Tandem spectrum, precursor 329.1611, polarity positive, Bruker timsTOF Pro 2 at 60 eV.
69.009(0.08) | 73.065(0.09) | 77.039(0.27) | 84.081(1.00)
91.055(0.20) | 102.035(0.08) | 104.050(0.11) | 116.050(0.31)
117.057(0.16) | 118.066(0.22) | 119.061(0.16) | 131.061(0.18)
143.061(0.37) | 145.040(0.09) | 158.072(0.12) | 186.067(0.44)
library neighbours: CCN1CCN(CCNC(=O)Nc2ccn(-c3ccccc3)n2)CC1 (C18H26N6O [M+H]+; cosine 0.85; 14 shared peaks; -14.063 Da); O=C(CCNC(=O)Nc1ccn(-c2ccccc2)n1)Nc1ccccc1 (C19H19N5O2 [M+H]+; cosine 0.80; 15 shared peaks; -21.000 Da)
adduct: [M+H]+
neutral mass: 328.1535
formula: C17H20N4O3
fragments: 186.067 C10H8N3O+, 158.072 C9H8N3+, 143.061 C9H7N2+, 84.081 C5H10N+, 77.039 C6H5+, 73.065 C4H9O+, 69.009 C2HN2O+
rdbe: 10
name: methyl 1-[(1-phenyl-1H-pyrazol-3-yl)carbamoyl]piperidine-3-carboxylate
smiles: COC(=O)C1CCCN(C(=O)Nc2ccn(-c3ccccc3)n2)C1
